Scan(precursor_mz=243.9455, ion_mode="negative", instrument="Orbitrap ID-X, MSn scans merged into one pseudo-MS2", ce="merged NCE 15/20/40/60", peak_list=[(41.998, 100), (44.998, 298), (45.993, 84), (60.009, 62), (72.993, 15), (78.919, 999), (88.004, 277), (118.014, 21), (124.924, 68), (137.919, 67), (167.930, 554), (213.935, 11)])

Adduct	[M+HCOO]-
Formula	C3H6BrNO4
Fragments	167.930 C2H3BrNO3-; 88.004 C2H2NO3-; 78.919 Br-
Diagnostic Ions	78.919 = bromide
Name	bronopol
Smiles	O=[N+]([O-])C(Br)(CO)CO
